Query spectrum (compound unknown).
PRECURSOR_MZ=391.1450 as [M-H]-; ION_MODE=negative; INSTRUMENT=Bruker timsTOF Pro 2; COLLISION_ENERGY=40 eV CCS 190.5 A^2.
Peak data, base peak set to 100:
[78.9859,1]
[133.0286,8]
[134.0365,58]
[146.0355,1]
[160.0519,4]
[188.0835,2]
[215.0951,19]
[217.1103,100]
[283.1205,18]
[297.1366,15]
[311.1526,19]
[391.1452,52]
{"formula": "C18H24N4O4S", "groups": "amide; pyridine; piperidine; imidazole", "smiles": "CS(=O)(=O)CC1(CC(=O)N2CCC(n3c(=O)[nH]c4cccnc43)CC2)CC1"}
